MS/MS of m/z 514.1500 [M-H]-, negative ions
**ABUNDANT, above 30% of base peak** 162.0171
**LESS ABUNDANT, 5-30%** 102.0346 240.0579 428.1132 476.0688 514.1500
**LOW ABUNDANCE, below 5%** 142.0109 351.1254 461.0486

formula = C27H25ClF3N3O2
rdbe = 15
class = Phenylpropanoids and polyketides / Stilbenes
smiles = CC(NC(=O)C(C)(C)Oc1ccc(C(F)(F)F)cn1)C(Cc1ccc(Cl)cc1)c1cccc(C#N)c1
instrument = Orbitrap ID-X
collision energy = merged NCE 15/20/60
